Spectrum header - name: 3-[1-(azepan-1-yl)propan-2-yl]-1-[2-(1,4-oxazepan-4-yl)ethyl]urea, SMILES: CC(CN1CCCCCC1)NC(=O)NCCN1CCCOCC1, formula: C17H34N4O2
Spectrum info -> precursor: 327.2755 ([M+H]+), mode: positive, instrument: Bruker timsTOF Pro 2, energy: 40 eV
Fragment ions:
W (0-5%): 101.0716 100.0766 99.0561 86.0970. M (5-30%): 171.1135 143.0823 128.1077 127.0874 113.0716. S (30-100%): 183.1499 140.1439.
